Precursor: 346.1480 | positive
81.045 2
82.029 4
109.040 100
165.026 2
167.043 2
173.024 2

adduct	[M+H]+
formula	C17H17F2N5O
fragments	109.040 C5H5N2O+, 82.029 C4H4NO+
groups	amide; aniline nitrogen; nitrile; benzene ring; piperidine; pyrazole; aryl fluoride
smiles	N1(c2c(F)cc(C#N)cc2F)CCC(NC(=O)c2cnn(C)c2)CC1
instrument	Bruker timsTOF Pro 2
collision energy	60 eV
ccs	181.7
